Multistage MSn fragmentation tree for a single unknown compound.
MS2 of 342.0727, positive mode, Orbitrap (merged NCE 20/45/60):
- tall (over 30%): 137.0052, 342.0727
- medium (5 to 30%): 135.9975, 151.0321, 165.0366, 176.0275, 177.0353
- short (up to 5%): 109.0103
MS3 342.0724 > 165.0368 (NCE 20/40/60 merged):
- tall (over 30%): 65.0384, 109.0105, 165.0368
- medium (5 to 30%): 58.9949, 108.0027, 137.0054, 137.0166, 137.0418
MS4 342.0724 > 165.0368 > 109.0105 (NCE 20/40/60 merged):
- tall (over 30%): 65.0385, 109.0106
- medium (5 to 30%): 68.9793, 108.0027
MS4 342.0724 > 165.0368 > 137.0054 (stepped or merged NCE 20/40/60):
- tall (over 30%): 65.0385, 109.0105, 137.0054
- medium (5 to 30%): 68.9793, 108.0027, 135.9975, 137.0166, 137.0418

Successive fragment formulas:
C17H16N3OS2+ -(C8H7N3S)-> C9H9OS+ -(C3H4O)-> C6H5S+
C17H16N3OS2+ -(C8H7N3S)-> C9H9OS+ -(C2H4)-> C7H5OS+
{"adduct": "[M+H]+", "formula": "C17H15N3OS2", "smiles": "n1cccc(-c2csc(NC(=O)c3ccc(SCC)cc3)n2)c1"}
